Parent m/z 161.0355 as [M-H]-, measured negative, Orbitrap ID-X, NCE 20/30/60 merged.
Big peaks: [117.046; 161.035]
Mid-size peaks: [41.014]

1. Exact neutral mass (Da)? 162.0429
2. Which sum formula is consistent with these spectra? C8H6N2O2
3. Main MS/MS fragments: 117.046 C7H5N2-
4. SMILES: O=C(O)c1ccc2nc[nH]c2c1
